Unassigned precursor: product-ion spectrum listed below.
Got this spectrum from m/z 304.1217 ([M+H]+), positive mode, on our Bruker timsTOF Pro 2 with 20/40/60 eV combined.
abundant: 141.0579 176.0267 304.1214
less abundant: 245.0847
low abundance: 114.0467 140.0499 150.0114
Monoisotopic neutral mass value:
303.1138
The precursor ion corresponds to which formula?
C16H19ClN3O+
Assigned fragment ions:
245.0847 C14H14ClN2+; 176.0267 C10H7ClN+; 141.0579 C10H7N+
Which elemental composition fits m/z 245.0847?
C14H14ClN2+
Loss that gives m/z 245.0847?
C2H5NO
Assigned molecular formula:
C16H18ClN3O
Rings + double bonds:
9
Which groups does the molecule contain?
amide; tertiary amine; benzene ring; pyridine; pyrrolidine; aryl chloride
What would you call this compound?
1-[(5-chloroquinolin-8-yl)methyl]-N-methylpyrrolidine-2-carboxamide
Propose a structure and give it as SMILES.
CNC(=O)C1CCCN1Cc1ccc(Cl)c2cccnc12
